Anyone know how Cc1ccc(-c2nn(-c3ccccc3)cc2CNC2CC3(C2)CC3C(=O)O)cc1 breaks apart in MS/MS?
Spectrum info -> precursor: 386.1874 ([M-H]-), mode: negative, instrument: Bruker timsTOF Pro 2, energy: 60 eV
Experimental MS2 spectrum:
92.0501:59 116.0506:999 128.0502:32 141.0446:21 143.0618:205 145.0763:53 157.0768:33 159.0920:69 233.1077:96
CCS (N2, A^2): 205.1
